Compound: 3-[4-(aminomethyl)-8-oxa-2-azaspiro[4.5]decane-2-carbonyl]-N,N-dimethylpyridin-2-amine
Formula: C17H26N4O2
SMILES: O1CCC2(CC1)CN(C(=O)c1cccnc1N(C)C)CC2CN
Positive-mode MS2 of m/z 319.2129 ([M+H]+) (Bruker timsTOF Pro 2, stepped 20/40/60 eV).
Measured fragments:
strong (>30%): 149.0714 319.2134
medium (5-30%): 121.0766 78.0347 94.0657
weak (<5%): 80.0501 92.0503 122.0610 104.0501
CCS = 178.6
